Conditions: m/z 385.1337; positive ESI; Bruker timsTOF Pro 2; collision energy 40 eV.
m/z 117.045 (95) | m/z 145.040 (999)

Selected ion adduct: [M+H]+. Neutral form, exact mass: 384.1256. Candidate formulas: C19H20N4O3S (+2.1 ppm), C12H20F3N6O3P (-5.8 ppm), C22H22FO3P (-6.9 ppm); 133 CHNOPSFCl formulas within 10 ppm. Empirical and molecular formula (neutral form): C19H20N4O3S. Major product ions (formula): 145.040 C8H5N2O+, 117.045 C7H5N2+. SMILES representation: O=C(c1ccc2[nH]cnc2c1)N1CCC(NS(=O)(=O)c2ccccc2)CC1.
